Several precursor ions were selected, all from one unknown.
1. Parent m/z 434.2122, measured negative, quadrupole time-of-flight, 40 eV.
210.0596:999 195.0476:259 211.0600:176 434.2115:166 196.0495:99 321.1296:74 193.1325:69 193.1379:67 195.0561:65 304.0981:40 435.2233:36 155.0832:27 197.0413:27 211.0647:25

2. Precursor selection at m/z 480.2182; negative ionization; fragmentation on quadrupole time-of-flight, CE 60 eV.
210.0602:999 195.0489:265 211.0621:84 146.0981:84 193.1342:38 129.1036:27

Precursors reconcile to 435.2195 from 434.2122 as [M-H]-; 435.2200 from 480.2182 as [M+HCOO]-.
Question: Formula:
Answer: C22H33N3O4S
Question: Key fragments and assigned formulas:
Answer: from the [M+HCOO]- precursor, 210.0602 C10H12NO2S-, 195.0489 C10H11O2S-, 193.1342 C11H17N2O-
Question: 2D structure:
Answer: CC(C)(C)C(NC(=O)C1CCN(S(=O)(=O)c2ccc3c(c2)CCCC3)CC1)C(N)=O
